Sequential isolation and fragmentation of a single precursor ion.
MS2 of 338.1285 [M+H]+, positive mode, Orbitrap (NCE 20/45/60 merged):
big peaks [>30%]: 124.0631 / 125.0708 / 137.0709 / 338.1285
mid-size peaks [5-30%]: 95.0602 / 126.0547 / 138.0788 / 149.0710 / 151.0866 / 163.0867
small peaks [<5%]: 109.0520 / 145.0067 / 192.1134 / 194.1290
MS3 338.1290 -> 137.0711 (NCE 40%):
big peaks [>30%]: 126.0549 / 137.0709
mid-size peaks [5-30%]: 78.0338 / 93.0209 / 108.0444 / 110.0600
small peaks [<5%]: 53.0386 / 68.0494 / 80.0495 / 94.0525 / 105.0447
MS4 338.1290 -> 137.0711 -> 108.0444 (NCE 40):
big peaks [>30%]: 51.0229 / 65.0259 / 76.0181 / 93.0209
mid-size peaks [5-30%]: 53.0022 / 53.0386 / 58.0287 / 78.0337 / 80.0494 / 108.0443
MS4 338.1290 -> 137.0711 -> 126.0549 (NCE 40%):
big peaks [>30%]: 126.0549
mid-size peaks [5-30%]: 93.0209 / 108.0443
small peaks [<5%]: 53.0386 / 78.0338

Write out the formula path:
C14H20N5O3S+ -(C7H11N3O2S)-> C7H9N2O+ -(CH3N)-> C6H6NO+
Question: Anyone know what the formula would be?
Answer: C14H19N5O3S
Question: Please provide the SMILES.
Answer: COc1ccnc(N2CCN(S(=O)(=O)c3cn[nH]c3C)CC2)c1
